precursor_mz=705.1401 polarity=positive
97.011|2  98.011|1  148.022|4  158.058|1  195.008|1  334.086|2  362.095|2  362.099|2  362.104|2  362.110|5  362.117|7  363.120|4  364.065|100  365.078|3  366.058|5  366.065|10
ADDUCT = [2M+Na]+
NEUTRAL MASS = 341.0756
FORMULA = C15H19NO4S2
PRECURSOR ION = C30H38N2NaO8S4+
FRAGMENTS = 364.065 C15H19NNaO4S2+
GROUPS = methoxy, sulfonamide, benzene ring, thiophene
SMILES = COCCN(Cc1cccs1)S(=O)(=O)c1ccccc1OC
NAME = 2-methoxy-N-(2-methoxyethyl)-N-[(thiophen-2-yl)methyl]benzene-1-sulfonamide
INSTRUMENT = Bruker timsTOF Pro 2
COLLISION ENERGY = 60 eV
CCS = 250.2
